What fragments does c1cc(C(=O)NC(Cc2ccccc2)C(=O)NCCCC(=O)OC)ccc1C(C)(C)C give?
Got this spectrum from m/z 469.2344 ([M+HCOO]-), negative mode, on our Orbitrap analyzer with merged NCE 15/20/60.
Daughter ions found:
m/e        Abund      label
41.9979    0.099      CNO-
44.9976    0.137      CHO2-
84.0446    0.230
176.1066   0.058
186.0908   0.055
214.0857   0.054
306.1478   1.000
423.2269   0.265      C25H31N2O4-
